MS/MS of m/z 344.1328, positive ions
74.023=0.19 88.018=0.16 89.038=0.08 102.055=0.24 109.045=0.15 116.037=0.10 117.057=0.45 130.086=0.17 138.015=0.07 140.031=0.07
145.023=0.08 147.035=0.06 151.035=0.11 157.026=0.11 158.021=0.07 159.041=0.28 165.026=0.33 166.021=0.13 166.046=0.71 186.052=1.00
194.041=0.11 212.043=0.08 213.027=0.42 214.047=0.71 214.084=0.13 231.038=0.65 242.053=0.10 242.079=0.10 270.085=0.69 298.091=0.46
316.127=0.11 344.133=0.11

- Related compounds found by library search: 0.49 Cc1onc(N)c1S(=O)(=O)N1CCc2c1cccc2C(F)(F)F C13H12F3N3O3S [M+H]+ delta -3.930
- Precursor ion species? [M+H]+
- Which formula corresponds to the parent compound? C14H16F3N5O2
- Fragment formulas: 298.091 C12H11F3N5O+, 130.086 C6H12NO2+, 109.045 C7H6F+, 102.055 C4H8NO2+
- SMILES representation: CCOCCCNC(=O)c1nnn(-c2ccc(C(F)(F)F)cc2)n1
- MS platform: Orbitrap ID-X, MSn scans merged into one pseudo-MS2
- CE: merged NCE 15/20/40/60
